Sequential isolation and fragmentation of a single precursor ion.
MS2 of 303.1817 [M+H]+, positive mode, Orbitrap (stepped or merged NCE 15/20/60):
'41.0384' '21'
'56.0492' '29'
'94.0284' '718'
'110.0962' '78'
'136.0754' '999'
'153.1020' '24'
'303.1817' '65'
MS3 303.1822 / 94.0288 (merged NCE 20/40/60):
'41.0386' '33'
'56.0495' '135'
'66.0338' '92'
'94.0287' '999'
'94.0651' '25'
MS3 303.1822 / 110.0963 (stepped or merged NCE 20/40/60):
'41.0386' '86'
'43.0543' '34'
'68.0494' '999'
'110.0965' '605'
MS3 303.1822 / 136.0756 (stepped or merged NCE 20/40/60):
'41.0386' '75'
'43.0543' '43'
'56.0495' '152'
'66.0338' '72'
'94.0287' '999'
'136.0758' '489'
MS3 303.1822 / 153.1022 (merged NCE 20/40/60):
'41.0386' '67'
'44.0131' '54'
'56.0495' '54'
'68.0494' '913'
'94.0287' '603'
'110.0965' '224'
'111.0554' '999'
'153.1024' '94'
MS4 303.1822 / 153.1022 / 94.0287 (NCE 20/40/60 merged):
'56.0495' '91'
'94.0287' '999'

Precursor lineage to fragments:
C16H23N4O2+, minus C11H19N3O gives C5H4NO+
C16H23N4O2+, minus C9H11N3O2 gives C7H12N+
C16H23N4O2+, minus C8H13N3O gives C8H10NO+
C16H23N4O2+, minus C8H10N2O gives C8H13N2O+, minus C3H9N gives C5H4NO+
Formula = C16H22N4O2
Smiles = Cc1nc(C2(NC(=O)c3cccn3C(C)C)CCCC2)no1
